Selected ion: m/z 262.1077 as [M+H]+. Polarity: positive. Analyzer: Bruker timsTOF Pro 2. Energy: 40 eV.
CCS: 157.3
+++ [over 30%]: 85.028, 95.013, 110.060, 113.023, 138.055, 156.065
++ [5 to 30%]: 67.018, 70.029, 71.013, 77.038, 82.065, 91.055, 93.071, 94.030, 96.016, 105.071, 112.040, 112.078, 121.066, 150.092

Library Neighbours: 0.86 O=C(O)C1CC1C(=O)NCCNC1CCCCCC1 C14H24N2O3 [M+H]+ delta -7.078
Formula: C14H15NO4
Smiles: O=C(O)C1CC1C(=O)N1CCOc2ccccc2C1
Name: 2-(2,3,4,5-tetrahydro-1,4-benzoxazepine-4-carbonyl)cyclopropane-1-carboxylic acid
